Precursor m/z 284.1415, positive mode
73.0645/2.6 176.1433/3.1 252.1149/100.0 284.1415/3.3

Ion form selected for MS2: [M+H]+
Neutral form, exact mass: 283.1339
Which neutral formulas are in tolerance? C10H19F2N3O4 (-0.5 ppm), C15H22ClNO2 (+1.1 ppm), C11H23FNO4P (-2.3 ppm), C10H23Cl2N5 (+4.1 ppm), C13H21N3O2S (-4.3 ppm); 10 CHNOPSFCl formulas within 5 ppm
Top-ranked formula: C15H22ClNO2
SMILES: CCc1cccc(C)c1N(C(=O)CCl)C(C)COC
Identity: Metolachlor
MS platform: Orbitrap ID-X
Energy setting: NCE 20%
